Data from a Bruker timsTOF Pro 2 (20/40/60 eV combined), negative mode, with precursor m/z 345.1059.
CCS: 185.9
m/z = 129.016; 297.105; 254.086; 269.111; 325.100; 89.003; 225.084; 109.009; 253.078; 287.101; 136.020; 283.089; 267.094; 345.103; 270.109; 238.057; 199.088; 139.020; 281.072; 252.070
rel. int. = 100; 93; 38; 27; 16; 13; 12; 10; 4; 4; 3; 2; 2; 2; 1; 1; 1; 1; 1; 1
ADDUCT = [M-H]-
CANDIDATE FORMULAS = C18H16F2N2O3 (+0.8 ppm), C10H23N2O9P (-2.7 ppm), C14H20F5O2P (+3.1 ppm), C13H17ClF2N6O (+3.3 ppm), C24H14N2O (+7.4 ppm); 89 CHNOPSFCl formulas within 10 ppm
FORMULA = C18H16F2N2O3
NEUTRAL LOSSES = FH (hydrogen fluoride) to 325.100
SMILES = O=C1CCc2cc(NC(=O)COc3ccc(F)cc3F)ccc2N1C
